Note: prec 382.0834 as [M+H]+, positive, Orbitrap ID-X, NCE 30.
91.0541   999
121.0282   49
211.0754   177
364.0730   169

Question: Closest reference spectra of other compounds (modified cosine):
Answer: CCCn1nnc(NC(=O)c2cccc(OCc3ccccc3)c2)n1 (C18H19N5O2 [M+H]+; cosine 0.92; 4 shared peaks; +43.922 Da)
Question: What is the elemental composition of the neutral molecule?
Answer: C21H16ClNO4
Question: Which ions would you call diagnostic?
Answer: 91.0541 = benzyl/tropylium
Question: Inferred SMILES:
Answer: O=C(Nc1ccc(Cl)c(C(=O)O)c1)c1ccc(OCc2ccccc2)cc1
